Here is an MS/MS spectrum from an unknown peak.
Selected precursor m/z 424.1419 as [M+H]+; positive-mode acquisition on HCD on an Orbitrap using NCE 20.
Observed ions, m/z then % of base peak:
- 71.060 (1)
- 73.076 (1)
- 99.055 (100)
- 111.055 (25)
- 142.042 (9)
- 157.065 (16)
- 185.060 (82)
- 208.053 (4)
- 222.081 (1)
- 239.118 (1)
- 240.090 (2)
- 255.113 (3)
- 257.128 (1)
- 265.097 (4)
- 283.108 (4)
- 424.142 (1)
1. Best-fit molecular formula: C23H22ClN3O3
2. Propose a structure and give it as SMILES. CC(CC(=O)Nc1cccc(Cl)c1C)=NNC(=O)COc1ccc2ccccc2c1
